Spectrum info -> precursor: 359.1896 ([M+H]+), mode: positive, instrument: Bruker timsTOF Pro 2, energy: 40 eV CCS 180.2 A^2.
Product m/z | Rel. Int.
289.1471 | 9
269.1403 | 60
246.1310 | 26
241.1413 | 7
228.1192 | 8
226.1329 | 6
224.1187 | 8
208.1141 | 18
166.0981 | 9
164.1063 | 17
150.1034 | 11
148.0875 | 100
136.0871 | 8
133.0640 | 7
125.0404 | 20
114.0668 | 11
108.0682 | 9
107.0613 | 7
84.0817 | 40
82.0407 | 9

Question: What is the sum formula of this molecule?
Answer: C16H24F2N4O3
Question: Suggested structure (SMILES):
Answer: C1CCC(O)(C(F)(F)C(=O)N2CCCCC2c2nc(COC)n[nH]2)C1
